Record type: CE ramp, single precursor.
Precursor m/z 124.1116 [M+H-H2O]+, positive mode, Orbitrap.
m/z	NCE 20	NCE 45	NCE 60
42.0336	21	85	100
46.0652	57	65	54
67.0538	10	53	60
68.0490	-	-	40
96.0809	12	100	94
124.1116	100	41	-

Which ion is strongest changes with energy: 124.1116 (C8H14N+) at the low end, 42.0336 (C2H4N+) at the high end.
1. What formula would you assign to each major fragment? 96.0809 C6H10N+, 68.0490 C4H6N+, 67.0538 C5H7+, 42.0336 C2H4N+
2. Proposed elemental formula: C8H15NO
3. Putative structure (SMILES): C1CC2CC(O)CC1N2C
4. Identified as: Tropine
